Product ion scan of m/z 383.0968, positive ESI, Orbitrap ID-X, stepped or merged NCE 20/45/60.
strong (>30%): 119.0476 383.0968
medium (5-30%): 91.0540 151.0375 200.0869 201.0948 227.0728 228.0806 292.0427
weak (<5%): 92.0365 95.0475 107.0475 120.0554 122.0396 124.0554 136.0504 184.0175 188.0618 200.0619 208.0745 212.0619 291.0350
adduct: [M+H]+
neutral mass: 382.0900
precursor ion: C19H16FN4O2S+
neutral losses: C7H8 (toluene) to 291.0350
formula: C19H15FN4O2S
groups: aniline nitrogen; sulfonamide; benzene ring; pyridine; aryl fluoride
smiles: O=S(=O)(c1ccc2nncn2c1)N(Cc1ccccc1)c1cccc(F)c1
name: N-BENZYL-N-(3-FLUOROPHENYL)-[1,2,4]TRIAZOLO[4,3-A]PYRIDINE-6-SULFONAMIDE
